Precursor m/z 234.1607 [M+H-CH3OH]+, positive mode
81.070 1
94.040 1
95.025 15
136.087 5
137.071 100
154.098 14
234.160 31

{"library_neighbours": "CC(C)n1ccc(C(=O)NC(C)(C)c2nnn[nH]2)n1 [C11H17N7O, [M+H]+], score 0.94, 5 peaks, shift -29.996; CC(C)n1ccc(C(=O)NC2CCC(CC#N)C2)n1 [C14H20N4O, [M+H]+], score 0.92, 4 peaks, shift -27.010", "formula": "C14H23N3O2", "fragments": "154.098 C7H12N3O+; 137.071 C7H9N2O+; 136.087 C7H10N3+; 95.025 C4H3N2O+", "smiles": "COC1(C(C)NC(=O)c2ccn(C(C)C)n2)CCC1", "instrument": "Bruker timsTOF Pro 2", "collision_energy": "20 eV", "ccs": "155.9"}
